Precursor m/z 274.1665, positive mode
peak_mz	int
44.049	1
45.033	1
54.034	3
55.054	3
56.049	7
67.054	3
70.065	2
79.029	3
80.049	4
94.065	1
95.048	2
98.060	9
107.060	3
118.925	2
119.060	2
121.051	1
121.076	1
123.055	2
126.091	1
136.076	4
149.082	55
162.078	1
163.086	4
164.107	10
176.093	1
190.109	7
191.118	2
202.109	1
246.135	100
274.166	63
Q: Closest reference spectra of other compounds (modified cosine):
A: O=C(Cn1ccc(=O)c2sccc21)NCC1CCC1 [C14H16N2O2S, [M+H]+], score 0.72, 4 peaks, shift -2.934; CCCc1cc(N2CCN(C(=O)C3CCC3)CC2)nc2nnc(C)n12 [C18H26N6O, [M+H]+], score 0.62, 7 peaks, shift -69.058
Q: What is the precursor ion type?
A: [M+H]+
Q: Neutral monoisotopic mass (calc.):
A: 273.1590
Q: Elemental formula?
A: C14H19N5O
Q: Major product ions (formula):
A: 246.135 C12H16N5O+; 190.109 C9H12N5+; 149.082 C7H9N4+; 98.060 C5H8NO+; 80.049 C5H6N+; 56.049 C3H6N+; 55.054 C4H7+; 54.034 C3H4N+
Q: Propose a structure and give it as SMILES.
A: CCc1nnc2ccc(N3CCOC4(CCC4)C3)nn12
Q: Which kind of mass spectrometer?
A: Orbitrap ID-X
Q: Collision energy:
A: 45% (normalized)
